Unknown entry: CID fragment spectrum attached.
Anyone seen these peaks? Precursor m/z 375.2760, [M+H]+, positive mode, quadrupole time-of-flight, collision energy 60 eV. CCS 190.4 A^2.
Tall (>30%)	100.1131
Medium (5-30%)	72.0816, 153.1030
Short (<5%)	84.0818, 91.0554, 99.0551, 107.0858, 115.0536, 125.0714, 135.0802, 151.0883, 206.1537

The [M+H]+ assignment implies a neutral mass of 375.2760 - 1.0073 = 374.2687 Da.
Mass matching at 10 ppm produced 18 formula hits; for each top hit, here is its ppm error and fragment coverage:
C14H34N10S -0.4 ppm, 99%
C21H34N4O2 +1.5 ppm, 100%
C14H31FN10O +5.6 ppm, 99%
C17H30N10 +8.6 ppm, 99%
Fragment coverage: C21H34N4O2 equals C17H30N10. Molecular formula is C21H34N4O2 (+1.5 ppm, RDBE 7).
Fragment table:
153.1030 C8H13N2O+, loss of C13H22N2O
125.0714 C6H9N2O+, loss of C15H26N2O
100.1131 C6H14N+, loss of C15H21N3O2
72.0816 C4H10N+, loss of C17H25N3O2
Output: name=N-({2-[2-(diethylamino)ethoxy]phenyl}methyl)-1,4-diazabicyclo[3.2.2]nonane-4-carboxamide; formula=C21H34N4O2; smiles=CCN(CC)CCOc1ccccc1CNC(=O)N1CCN2CCC1CC2
Heads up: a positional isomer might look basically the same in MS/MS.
